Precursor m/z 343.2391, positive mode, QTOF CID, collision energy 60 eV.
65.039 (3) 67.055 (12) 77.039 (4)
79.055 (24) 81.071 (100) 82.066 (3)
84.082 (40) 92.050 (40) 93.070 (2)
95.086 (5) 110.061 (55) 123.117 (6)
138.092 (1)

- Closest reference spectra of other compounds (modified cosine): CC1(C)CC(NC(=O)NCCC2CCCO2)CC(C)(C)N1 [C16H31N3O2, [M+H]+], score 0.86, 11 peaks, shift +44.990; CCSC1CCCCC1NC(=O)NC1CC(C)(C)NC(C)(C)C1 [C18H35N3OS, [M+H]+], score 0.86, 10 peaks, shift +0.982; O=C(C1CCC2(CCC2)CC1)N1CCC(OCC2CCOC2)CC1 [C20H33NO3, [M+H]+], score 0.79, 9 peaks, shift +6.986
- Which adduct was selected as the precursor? [M+H]+
- Candidate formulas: C20H35ClO2 (-2.1 ppm), C21H30N2O2 (+3.2 ppm), C15H32F2N2O4 (-3.5 ppm), C16H28F2N6 (-7.4 ppm); 20 CHNOPSFCl formulas within 10 ppm
- Proposed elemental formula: C21H30N2O2
- Are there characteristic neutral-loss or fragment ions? 84.082 = tetrahydropyridinium (piperidine type)
- functional_groups: amide, pyridine, piperidine
- Can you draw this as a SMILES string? Cc1ccnc(OC2CCN(C(=O)C3CCC4(CCC4)CC3)CC2)c1
